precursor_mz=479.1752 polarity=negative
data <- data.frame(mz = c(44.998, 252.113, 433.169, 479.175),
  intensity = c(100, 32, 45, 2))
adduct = [M+HCOO]-
candidate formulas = C16H30N6O4S2 (0.0 ppm), C24H26N4O2S (-1.5 ppm), C25H27N2O3P (+2.5 ppm), C18H31ClN4O4S (+3.6 ppm), C16H33ClFN2O6P (+4.9 ppm); 94 CHNOPSFCl formulas within 5 ppm
formula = C24H26N4O2S
fragments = 433.169 C24H25N4O2S-; 252.113 C15H14N3O-
groups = amide, benzene ring, thiophene, pyrazole
smiles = CC(C)c1ccc(-c2cc3c(=O)n(CCC(=O)NCCc4cccs4)ccn3n2)cc1
instrument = Orbitrap ID-X
collision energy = 15% (normalized)
